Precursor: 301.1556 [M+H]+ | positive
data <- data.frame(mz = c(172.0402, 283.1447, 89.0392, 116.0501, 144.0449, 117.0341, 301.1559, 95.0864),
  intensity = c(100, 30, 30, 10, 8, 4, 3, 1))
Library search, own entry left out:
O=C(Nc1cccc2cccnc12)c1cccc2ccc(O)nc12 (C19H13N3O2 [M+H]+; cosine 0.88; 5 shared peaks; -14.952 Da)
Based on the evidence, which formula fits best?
C17H20N2O3
Which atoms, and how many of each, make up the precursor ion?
C17H21N2O3+
Major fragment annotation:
283.1447 C17H19N2O2+; 172.0402 C10H6NO2+; 89.0392 C7H5+
Functional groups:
amide, alcohol, benzene ring
Any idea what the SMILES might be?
CC1(O)CCCN(C(=O)c2ccc(-c3cnco3)cc2)CC1
Instrument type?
Bruker timsTOF Pro 2
Energy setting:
stepped 20/40/60 eV
Collision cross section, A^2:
173.3
